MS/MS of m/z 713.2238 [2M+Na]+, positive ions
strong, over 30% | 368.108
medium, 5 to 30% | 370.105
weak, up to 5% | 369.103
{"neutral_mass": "345.1181", "formula": "C14H23N3O3S2", "instrument": "Bruker timsTOF Pro 2", "collision_energy": "20 eV", "ccs": "254.2"}
